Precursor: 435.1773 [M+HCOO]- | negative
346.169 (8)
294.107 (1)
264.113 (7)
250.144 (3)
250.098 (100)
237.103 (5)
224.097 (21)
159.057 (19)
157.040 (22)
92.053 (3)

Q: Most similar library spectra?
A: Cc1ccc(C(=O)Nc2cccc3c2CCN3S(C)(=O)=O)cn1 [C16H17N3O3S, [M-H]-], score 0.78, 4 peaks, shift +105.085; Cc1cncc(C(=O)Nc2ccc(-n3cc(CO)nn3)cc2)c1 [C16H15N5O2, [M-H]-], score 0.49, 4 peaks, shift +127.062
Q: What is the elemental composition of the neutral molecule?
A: C21H22N6O2
Q: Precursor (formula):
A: C22H23N6O4-
Q: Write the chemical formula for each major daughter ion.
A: 346.169 C20H20N5O-, 264.113 C16H14N3O-, 250.098 C15H12N3O-, 159.057 C9H7N2O-, 157.040 C9H5N2O-
Q: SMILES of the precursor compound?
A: Cn1ccnc1CNc1ccc(C(=O)Nc2ccc3c(c2)N(C(N)=O)CC3)cc1
Q: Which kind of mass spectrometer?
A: Bruker timsTOF Pro 2
Q: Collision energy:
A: 60 eV
Q: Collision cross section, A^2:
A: 290.3
